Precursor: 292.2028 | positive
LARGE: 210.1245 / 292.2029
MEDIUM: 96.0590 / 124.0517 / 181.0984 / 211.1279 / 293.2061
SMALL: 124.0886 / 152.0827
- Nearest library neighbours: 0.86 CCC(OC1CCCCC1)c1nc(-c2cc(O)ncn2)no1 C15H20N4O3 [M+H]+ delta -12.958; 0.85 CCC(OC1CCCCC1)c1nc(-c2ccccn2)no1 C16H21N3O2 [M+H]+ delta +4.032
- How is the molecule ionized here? [M+H]+
- Molecular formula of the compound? C16H25N3O2
- Best-matching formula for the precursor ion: C16H26N3O2+
- Which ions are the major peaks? 210.1245 C10H16N3O2+, 124.0517 C5H6N3O+, 96.0590 C6H8O+
- Report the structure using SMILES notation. C1CCC(COc2cncc(N3CCCOC(C)C3)n2)C1
- Compound: 4-[6-(cyclopentylmethoxy)pyrazin-2-yl]-2-methyl-1,4-oxazepane
- Instrument: Bruker timsTOF Pro 2
- Which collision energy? stepped 20/40/60 eV
- Collision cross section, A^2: 176.2
